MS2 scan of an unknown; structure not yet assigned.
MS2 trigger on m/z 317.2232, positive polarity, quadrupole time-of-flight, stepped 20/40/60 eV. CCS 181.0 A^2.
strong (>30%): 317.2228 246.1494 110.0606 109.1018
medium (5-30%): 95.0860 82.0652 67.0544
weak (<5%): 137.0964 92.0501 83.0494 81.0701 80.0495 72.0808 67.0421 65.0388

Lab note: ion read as [M+H]+, so M = 317.2232 - 1.0073 = 316.2159 Da.
Of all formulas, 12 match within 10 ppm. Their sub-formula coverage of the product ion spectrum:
C12H28N8S +0.5 ppm, 69%
C19H28N2O2 +2.7 ppm, 100%
C14H29ClN6 +5.4 ppm, 68%
In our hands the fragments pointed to C19H28N2O2: +2.7 ppm, RDBE 7.
So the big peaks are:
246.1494 C15H20NO2+, loss of pyrrolidine (C4H9N)
110.0606 C6H8NO+, loss of C13H21NO
109.1018 C8H13+, loss of C11H16N2O2
82.0652 C5H8N+, loss of C14H21NO2
67.0544 C5H7+, loss of C14H22N2O2
Each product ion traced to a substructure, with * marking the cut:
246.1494 *C(CNC(=O)CC1CC2CCC1C2)c1ccco1
110.0606 *NCC(*)c1ccco1
109.1018 *CC1CC2CCC1C2
82.0652 *C(*)N1CCCC1
The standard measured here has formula C19H28N2O2 and structure C12CCC(C1)CC2CC(=O)NCC(c1ccco1)N1CCCC1.
